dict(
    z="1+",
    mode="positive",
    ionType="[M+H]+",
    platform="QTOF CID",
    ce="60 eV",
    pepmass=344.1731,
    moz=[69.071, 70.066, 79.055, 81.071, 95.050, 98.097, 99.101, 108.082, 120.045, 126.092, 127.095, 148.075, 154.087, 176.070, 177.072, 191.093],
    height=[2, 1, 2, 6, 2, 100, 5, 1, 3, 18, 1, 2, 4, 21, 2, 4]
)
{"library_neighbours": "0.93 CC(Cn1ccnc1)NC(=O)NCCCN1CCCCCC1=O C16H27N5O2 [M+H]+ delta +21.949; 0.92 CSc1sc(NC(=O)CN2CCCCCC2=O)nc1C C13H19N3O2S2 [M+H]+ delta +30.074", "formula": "C17H21N5O3", "smiles": "COc1ccccc1-c1nnc(NC(=O)CN2CCCCCC2=O)[nH]1"}
